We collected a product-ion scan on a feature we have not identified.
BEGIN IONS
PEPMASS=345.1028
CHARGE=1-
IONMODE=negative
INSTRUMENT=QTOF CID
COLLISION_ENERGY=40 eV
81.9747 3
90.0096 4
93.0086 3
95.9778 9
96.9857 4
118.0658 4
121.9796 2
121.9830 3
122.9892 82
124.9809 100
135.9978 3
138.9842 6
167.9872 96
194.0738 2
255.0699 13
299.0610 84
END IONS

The [M-H]- assignment implies a neutral mass of 345.1028 + 1.0073 = 346.1101 Da.
Accurate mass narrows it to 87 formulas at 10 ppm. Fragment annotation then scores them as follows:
C16H18N4O3S +0.3 ppm, 100%
C11H19ClN8OS +2.8 ppm, 100%
C13H19FN4O4S -3.0 ppm, 100%
C10H19N8O2PS +3.3 ppm, 100%
C14H23N2O4PS -4.4 ppm, 100%
Tied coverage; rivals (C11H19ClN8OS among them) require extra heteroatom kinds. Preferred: C16H18N4O3S, +0.3 ppm, RDBE 10.
Fragment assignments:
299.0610 C14H11N4O2S-, loss of ethanol (C2H6O)
255.0699 C13H11N4S-, loss of C3H6O3
167.9872 C5H2N3O2S-, loss of C11H15NO
124.9809 C4HN2OS-, loss of C12H16N2O2
96.9857 C3HN2S-, loss of C13H16N2O3
Substructures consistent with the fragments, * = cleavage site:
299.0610 *C(=O)Nc1scnc1C(=O)NCC1(c2ccncc2)CC1
167.9872 *NC(=O)c1ncsc1NC(*)=O
96.9857 *Nc1scnc1*
Name: ethyl N-[4-({[1-(pyridin-4-yl)cyclopropyl]methyl}carbamoyl)-1,3-thiazol-5-yl]carbamate; Formula: C16H18N4O3S; SMILES: CCOC(=O)Nc1scnc1C(=O)NCC1(c2ccncc2)CC1
